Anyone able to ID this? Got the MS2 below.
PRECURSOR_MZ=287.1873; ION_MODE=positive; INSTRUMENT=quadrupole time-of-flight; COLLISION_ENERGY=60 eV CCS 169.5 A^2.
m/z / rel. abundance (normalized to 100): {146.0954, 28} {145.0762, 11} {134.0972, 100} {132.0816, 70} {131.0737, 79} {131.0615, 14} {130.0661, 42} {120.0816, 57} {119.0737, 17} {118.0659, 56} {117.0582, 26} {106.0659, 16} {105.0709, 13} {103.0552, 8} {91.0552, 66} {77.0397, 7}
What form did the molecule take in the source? [M+H]+. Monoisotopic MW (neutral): 286.1794. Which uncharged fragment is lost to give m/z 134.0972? C7H11N3O. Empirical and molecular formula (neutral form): C16H22N4O. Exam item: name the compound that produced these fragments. N-[(1R,5S,6R)-3-azabicyclo[3.1.0]hexan-6-yl]-1-methyl-2,3,4,5-tetrahydro-1H-1,4-benzodiazepine-4-carboxamide. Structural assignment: C(=O)(NC1C2CNCC21)N1CCN(C)c2ccccc2C1.
